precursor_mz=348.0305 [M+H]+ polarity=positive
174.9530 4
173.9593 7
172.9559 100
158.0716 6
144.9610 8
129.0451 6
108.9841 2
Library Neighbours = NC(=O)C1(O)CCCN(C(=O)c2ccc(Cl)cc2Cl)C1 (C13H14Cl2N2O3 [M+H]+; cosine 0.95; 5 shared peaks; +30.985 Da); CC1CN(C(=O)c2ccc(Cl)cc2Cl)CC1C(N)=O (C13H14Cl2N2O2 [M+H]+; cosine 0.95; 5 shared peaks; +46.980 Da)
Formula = C16H11Cl2N3O2
Precursor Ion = C16H12Cl2N3O2+
Fragments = 172.9559 C7H3Cl2O+; 158.0716 C9H8N3+; 144.9610 C6H3Cl2+
Rdbe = 12
Smiles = Nc1nc(COC(=O)c2c(Cl)cccc2Cl)nc2ccccc12
Instrument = Bruker timsTOF Pro 2
Collision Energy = 40 eV
Ccs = 174.0
